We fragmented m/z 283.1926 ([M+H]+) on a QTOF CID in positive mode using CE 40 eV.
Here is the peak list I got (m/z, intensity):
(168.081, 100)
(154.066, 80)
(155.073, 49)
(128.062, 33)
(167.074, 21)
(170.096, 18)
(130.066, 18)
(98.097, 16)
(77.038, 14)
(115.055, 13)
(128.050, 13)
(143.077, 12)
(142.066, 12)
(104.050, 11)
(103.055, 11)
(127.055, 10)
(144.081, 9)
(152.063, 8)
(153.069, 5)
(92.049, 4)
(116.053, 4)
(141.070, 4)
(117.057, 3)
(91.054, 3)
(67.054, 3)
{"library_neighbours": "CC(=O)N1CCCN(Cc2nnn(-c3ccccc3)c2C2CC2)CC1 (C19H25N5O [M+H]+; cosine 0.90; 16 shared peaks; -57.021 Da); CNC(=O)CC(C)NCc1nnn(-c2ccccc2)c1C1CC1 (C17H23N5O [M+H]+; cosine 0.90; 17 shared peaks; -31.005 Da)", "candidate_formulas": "C17H22N4 (+3.1 ppm), C16H26O4 (+7.8 ppm), C14H26N4S (-8.8 ppm); 12 CHNOPSFCl formulas within 10 ppm", "formula": "C17H22N4", "precursor_ion": "C17H23N4+", "fragments": "98.097 C6H12N+, 77.038 C6H5+", "diagnostic_ions": "77.038 = phenyl", "smiles": "CC1CCCN1Cc1nnn(-c2ccccc2)c1C1CC1"}
